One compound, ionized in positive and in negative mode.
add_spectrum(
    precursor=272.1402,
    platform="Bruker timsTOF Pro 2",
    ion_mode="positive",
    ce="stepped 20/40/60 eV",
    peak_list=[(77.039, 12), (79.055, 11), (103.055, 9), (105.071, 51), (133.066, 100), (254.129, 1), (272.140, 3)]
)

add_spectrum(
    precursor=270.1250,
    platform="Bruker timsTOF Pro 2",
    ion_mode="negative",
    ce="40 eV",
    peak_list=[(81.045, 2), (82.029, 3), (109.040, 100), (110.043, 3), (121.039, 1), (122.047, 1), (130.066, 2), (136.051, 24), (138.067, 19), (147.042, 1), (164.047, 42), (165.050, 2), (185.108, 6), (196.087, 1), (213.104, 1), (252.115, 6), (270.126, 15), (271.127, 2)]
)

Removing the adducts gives 271.1329 from 272.1402 as [M+H]+; 271.1323 from 270.1250 as [M-H]-.
Based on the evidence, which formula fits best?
C15H17N3O2
Which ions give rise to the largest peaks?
from the [M+H]+ precursor, 133.066 C9H9O+; 105.071 C8H9+; 103.055 C8H7+; 77.039 C6H5+
2D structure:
Cc1cc(=O)[nH]c(CNC(=O)c2c(C)cccc2C)n1
